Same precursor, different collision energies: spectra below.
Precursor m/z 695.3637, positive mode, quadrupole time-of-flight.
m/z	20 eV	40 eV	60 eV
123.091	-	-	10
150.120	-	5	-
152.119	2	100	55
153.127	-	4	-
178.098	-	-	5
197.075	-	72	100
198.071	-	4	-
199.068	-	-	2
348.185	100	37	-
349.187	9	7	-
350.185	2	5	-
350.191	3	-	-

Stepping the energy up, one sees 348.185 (C17H26N5OS+) lose its lead to 197.075 (C9H13N2OS+).
- Adduct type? [2M+H]+
- Assigned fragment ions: 348.185 C17H26N5OS+; 197.075 C9H13N2OS+; 152.119 C8H14N3+
- Neutral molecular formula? C17H25N5OS
- Propose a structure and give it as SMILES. s1c(C)nc(CC(C)C)c1NC(=O)N1CCC(c2c[nH]cn2)CC1
- Compound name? 4-(1H-imidazol-4-yl)-N-[2-methyl-4-(2-methylpropyl)-1,3-thiazol-5-yl]piperidine-1-carboxamide
